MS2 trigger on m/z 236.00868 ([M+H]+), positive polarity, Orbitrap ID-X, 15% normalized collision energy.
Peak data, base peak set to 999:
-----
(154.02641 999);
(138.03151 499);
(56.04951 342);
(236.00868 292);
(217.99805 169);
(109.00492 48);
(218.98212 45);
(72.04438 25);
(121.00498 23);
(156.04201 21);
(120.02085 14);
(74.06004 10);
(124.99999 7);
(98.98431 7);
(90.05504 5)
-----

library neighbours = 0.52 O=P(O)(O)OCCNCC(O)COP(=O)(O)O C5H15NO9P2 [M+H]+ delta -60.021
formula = C3H11NO7P2
fragments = 154.02641 C3H9NO4P+; 138.03151 C3H9NO3P+; 56.04951 C3H6N+
groups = alcohol; primary amine
smiles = NCCC(O)(P(=O)(O)O)P(=O)(O)O
name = Pamidronic acid
